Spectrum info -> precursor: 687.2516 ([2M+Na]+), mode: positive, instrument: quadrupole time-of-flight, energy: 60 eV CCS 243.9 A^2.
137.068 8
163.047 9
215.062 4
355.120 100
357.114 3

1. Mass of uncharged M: 332.1307
2. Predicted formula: C16H20N4O2S
3. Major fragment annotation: 355.120 C16H20N4NaO2S+, 137.068 C5H10N2NaO+
4. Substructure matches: amide, lactam, nitrile, thioether, pyridine
5. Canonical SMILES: Cc1nc(SCC(=O)NC2CCN(C)C2=O)c(C#N)c(C)c1C
